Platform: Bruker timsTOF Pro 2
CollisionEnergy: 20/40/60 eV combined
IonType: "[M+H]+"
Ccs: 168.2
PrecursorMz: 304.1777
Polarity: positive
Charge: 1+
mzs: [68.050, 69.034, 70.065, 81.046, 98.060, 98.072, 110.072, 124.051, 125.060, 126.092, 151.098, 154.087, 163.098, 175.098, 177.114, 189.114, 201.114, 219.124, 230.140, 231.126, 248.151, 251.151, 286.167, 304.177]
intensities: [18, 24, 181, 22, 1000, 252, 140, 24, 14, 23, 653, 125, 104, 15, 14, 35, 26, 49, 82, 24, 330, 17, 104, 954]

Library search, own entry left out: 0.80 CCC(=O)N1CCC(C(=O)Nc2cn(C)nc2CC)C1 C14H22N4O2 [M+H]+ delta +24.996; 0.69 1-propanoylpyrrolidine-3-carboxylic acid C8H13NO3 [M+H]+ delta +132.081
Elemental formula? C15H21N5O2
Fragment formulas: 248.151 C12H18N5O+, 151.098 C7H11N4+, 98.072 C4H8N3+, 98.060 C5H8NO+, 70.065 C4H8N+
Putative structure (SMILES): C(CC#N)n1nc(NC(=O)C2CCN(C(=O)CC)C2)cc1C
